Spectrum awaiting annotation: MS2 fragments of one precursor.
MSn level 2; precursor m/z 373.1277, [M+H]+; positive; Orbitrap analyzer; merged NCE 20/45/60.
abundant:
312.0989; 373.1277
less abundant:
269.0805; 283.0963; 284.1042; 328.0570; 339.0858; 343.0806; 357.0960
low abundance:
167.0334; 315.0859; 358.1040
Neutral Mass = 372.1209
Precursor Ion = C20H21O7+
Fragments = 357.0960 C19H17O7+; 343.0806 C18H15O7+; 312.0989 C18H16O5+; 284.1042 C17H16O4+; 283.0963 C17H15O4+
Formula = C20H20O7
Rdbe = 11
Class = Phenylpropanoids and polyketides > Flavonoids
Np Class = Shikimates and Phenylpropanoids / Flavonoids
Groups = methoxy, benzene ring
Smiles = COc1cc(OC)cc2oc(-c3cc(OC)c(OC)c(OC)c3)cc(=O)c12
Name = 5,7,3',4',5'-Pentamethoxyflavone
